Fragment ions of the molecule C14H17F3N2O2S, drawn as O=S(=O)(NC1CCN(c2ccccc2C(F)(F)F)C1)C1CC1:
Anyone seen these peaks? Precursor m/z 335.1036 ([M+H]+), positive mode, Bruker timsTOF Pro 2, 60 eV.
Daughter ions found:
mz | INTENSITY [%] | assignment
127.036 | 53 | C7H5F2+
134.041 | 9 | C8H5FN+
145.026 | 100 | C7H4F3+
154.047 | 25 | C8H6F2N+
154.065 | 13 | 
159.042 | 21 | C8H6F3+
166.047 | 12 | C9H6F2N+
172.037 | 34 | C8H5F3N+
